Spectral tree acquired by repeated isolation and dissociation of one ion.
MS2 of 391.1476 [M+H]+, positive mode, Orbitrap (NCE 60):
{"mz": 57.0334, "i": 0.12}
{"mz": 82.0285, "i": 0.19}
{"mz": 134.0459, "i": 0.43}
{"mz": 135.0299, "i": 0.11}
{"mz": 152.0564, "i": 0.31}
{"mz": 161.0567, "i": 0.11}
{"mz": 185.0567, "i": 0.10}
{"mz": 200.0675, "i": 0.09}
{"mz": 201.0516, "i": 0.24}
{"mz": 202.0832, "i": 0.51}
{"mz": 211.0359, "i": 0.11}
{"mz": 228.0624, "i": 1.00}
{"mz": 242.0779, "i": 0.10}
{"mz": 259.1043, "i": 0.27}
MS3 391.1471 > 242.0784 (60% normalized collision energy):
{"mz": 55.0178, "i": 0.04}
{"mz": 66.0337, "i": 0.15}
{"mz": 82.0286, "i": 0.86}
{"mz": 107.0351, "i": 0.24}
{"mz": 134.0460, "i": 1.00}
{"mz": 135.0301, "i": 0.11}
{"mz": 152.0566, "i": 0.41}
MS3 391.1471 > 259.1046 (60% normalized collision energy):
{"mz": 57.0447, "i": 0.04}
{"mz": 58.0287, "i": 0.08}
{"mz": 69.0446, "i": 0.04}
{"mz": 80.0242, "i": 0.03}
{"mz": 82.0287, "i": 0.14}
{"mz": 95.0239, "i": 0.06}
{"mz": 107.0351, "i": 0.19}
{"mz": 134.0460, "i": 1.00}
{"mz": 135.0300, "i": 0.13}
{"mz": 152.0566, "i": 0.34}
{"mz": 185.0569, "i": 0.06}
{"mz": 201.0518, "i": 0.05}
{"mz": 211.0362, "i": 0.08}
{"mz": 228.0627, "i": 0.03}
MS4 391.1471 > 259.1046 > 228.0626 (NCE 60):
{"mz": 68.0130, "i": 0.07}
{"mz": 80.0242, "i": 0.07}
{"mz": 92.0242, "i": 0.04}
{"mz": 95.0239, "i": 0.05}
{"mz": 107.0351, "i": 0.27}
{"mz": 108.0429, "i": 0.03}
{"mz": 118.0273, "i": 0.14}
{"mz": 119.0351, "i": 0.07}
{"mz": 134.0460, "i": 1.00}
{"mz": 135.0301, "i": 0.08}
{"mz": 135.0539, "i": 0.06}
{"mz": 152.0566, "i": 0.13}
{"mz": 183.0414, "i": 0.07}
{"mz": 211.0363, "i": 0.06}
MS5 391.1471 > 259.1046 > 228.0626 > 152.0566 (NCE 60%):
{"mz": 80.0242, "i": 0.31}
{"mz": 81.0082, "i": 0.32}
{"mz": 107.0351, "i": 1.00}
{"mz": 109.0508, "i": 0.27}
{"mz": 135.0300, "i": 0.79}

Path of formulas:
C15H19N8O5+ -(C5H11NO4)-> C10H8N7O+
C15H19N8O5+ -(C5H8O4)-> C10H11N8O+ -(CH5N)-> C9H6N7O+
1. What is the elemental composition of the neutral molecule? C15H18N8O5
2. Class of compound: Purine nucleosides
3. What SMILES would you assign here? CNC(=O)c1cnn(-c2nc(N)c3ncn(C4OC(CO)C(O)C4O)c3n2)c1
4. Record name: Regadenoson
